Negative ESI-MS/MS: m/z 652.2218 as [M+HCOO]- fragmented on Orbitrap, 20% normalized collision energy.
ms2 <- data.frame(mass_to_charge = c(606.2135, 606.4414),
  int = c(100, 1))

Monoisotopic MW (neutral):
607.2229
Neutral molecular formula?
C32H32F3N5O2S
Compound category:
Benzene and substituted derivatives / Anilides
2D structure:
CCN1CCN(Cc2ccc(NC(=O)c3ccc(C)c(NC(=O)c4cncc(-c5cccs5)c4)c3)cc2C(F)(F)F)CC1
What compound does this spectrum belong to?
ALW-II-41-27
